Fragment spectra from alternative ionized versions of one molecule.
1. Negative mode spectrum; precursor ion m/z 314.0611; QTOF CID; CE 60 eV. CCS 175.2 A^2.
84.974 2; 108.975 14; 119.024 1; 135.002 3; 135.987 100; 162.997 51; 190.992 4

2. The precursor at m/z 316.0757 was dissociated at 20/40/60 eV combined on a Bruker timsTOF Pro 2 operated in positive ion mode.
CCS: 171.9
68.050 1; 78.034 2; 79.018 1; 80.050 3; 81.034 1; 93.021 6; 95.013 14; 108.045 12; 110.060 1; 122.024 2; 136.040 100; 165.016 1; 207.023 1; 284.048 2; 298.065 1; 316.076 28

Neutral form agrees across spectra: 315.0684 from 314.0611 as [M-H]-, 315.0684 from 316.0757 as [M+H]+.
Give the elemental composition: C15H13N3O3S
Main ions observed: from the [M-H]- precursor, 190.992 C8H3N2O2S-; 162.997 C7H3N2OS-; 135.002 C6H3N2S-
Can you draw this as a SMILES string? COc1ccc2nc(NC(=O)c3ccc(OC)nc3)sc2c1
Which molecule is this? 6-methoxy-N-(6-methoxy-1,3-benzothiazol-2-yl)pyridine-3-carboxamide
